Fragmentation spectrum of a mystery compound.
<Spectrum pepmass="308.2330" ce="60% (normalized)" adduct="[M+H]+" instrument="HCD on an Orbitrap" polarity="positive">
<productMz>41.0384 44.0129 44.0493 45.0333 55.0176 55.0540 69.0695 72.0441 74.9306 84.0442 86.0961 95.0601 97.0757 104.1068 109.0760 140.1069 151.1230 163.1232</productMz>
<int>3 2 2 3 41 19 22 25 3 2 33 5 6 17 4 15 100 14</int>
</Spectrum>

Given [M+H]+, one obtains M = 308.2330 - 1.0073 = 307.2257 Da.
Within 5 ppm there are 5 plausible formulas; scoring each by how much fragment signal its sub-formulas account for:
C17H29N3O2 -0.8 ppm, 99%
C10H26FN9O +4.2 ppm, 60%
C14H30FN3O3 -4.5 ppm, 40%
Since C17H29N3O2 explains more fragment intensity than any rival, it was chosen (-0.8 ppm, RDBE 5).
Interpreting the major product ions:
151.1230 C9H15N2+, loss of C8H15NO2
86.0961 C5H12N+, loss of C12H18N2O2
72.0441 C3H6NO+, loss of C14H24N2O
69.0695 C5H9+, loss of C12H21N3O2
55.0176 C3H3O+, loss of C14H27N3O
For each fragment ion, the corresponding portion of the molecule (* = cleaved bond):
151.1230 *n1nc(C)c(CC(=C)C)c1C
86.0961 *CC(N*)C(C)C
72.0441 *CCC(=O)N*
69.0695 *CC(*)C(C)C
The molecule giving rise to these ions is C=C(C)Cc1c(C)nn(CCC(=O)NC(CO)C(C)C)c1C (C17H29N3O2).
